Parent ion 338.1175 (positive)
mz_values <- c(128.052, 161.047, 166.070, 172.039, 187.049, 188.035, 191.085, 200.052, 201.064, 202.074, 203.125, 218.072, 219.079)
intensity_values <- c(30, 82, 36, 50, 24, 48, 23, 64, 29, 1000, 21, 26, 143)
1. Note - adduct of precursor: [M+H]+
2. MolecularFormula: C15H19N3O4S
3. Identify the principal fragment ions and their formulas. 202.074 C11H10N2O2+, 172.039 C10H6NO2+
4. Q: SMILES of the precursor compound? CCN(CC)S(=O)(=O)c1ccc2nc(O)cc(C(=O)NC)c2c1
5. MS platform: Bruker timsTOF Pro 2
6. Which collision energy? 40 eV
7. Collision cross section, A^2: 201.5
